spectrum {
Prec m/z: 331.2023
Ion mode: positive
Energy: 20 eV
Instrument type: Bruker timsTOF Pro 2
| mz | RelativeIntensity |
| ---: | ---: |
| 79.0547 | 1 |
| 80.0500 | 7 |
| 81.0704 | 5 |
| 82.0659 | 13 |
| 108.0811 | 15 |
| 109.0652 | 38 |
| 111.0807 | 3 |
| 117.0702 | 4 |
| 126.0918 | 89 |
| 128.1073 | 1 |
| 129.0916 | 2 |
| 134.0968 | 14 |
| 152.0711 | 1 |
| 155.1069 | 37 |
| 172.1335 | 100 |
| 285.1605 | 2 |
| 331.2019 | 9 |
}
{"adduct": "[M+H]+", "neutral_mass": "330.1943", "formula": "C19H26N2O3", "smiles": "c1cccc2c1CC(NC(=O)NC1CC(OCC)C13CCCO3)C2"}
